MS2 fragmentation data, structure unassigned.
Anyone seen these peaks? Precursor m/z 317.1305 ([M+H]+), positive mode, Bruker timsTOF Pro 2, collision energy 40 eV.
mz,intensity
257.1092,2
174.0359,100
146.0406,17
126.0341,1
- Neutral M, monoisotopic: 316.1223
- Assign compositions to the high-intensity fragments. 174.0359 C10H5FNO+, 146.0406 C9H5FN+
- Assign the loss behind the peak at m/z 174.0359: C7H13NO2
- Elemental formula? C17H17FN2O3
- Sum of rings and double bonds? 10
- Putative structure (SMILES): C(=O)(OC)C1CCCCN1C(=O)c1cc(F)cc2cccnc12
